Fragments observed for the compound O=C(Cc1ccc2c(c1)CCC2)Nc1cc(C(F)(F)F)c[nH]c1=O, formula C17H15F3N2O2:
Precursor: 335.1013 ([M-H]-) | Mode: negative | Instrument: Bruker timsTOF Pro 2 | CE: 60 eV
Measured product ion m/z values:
89.0138	2	C5HN2-
89.0171	2
89.9973	3	C5NO-
117.0091	6	C6HN2O-
137.0142	3
137.0174	2
157.0220	100	C6H3F2N2O-
177.0286	24	C6H4F3N2O-
